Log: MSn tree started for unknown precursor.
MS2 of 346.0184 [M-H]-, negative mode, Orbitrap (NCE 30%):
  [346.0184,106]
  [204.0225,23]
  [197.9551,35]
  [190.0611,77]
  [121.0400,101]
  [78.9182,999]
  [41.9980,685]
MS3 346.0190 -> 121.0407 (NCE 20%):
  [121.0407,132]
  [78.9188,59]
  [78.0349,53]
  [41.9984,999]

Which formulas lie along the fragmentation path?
C15H13BrN3O2- -(C9H8BrNO)-> C6H5N2O-
Formula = C15H14BrN3O2
Smiles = O=C(NCCNC(=O)c1ccccc1Br)c1ccncc1
